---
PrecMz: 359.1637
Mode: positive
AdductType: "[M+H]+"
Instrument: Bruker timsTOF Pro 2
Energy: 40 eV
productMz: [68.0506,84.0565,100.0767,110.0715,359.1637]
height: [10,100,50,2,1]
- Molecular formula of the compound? C17H19FN6O2
- Structural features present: methoxy; nitrile; urea; benzene ring; pyrrolidine; aryl fluoride
- Report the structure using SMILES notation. COC1CC(c2nncn2C)N(C(=O)NCc2ccc(C#N)c(F)c2)C1
